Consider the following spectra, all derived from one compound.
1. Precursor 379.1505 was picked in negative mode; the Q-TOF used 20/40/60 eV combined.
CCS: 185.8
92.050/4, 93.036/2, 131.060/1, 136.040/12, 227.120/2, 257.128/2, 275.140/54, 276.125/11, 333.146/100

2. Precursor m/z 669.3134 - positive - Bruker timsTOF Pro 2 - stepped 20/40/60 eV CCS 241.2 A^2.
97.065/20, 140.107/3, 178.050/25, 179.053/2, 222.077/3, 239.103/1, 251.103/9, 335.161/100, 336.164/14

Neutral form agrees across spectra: 334.1523 from 379.1505 as [M+HCOO]-; 334.1531 from 669.3134 as [2M+H]+.
1. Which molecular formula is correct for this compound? C17H22N2O5
2. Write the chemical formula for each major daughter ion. from the [2M+H]+ precursor, 335.161 C17H23N2O5+; 251.103 C12H15N2O4+; 178.050 C9H8NO3+; 97.065 C6H9O+
3. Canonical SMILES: NC(=O)COc1cccc(C(=O)N2CCOC3(CCCOC3)C2)c1
